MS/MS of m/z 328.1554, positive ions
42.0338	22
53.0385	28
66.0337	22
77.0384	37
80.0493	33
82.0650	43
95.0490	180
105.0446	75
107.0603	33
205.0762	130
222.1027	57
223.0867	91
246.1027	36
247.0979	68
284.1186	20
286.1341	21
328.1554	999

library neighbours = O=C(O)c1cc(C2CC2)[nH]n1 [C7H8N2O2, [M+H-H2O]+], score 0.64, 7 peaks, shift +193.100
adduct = [M+H]+
candidate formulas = C12H27ClN3O3P (+0.8 ppm), C20H17N5 (-0.8 ppm), C10H23FN5O4P (+2.9 ppm), C19H21NO4 (+3.3 ppm), C11H26ClN5O2S (-4.4 ppm); 19 CHNOPSFCl formulas within 5 ppm
formula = C20H17N5
fragments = 222.1027 C14H12N3+; 205.0762 C14H9N2+; 105.0446 C6H5N2+
diagnostic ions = 77.0384 = phenyl
groups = benzene ring; pyrimidine
smiles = Cc1cc(C)nc(Nc2nc(-c3ccccc3)c3ccccc3n2)n1
instrument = Orbitrap ID-X
collision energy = stepped or merged NCE 20/60/75
